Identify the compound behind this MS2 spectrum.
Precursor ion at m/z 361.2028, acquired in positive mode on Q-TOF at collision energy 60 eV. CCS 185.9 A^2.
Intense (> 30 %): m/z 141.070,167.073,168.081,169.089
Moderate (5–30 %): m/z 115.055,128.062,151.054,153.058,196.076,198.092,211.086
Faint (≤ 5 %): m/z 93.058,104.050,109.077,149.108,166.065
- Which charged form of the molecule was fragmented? [M+H]+
- Molecular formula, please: C22H24N4O
- Enter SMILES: Cc1nc(-c2ccccc2)ccc1C(=O)N1CCCC1c1c(C)n[nH]c1C
